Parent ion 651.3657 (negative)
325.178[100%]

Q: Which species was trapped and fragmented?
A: [2M-H]-
Q: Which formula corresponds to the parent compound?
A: C17H22N6O
Q: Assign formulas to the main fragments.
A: 325.178 C17H21N6O-
Q: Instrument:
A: Bruker timsTOF Pro 2
Q: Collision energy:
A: 20 eV
Q: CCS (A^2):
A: 256.3
